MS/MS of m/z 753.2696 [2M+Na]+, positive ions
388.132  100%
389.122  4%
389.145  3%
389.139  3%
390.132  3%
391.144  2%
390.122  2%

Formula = C17H23N3O4S
Rdbe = 8
Instrument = Bruker timsTOF Pro 2
Collision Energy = 20 eV
Ccs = 272.9
